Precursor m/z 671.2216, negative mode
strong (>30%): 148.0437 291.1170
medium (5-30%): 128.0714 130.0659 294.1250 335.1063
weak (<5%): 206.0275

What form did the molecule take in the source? [2M-H]-. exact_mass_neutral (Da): 336.1144. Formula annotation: C16H20N2O4S. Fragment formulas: 291.1170 C15H19N2O2S-; 148.0437 C5H10NO2S-; 130.0659 C9H8N-; 128.0714 C6H10NO2-. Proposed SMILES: Cc1cc(C#N)cc(C)c1CS(=O)(=O)N1CCCC(C(=O)O)C1. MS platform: Bruker timsTOF Pro 2. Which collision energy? 60 eV. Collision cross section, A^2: 244.2.
